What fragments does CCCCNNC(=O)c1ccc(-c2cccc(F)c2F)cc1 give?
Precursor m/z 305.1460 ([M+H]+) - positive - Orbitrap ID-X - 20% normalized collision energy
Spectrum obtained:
45.0447,0.03; 59.0238,0.03; 191.0666,0.02; 217.0462,0.07; 249.0836,0.51; 305.1465,1.00
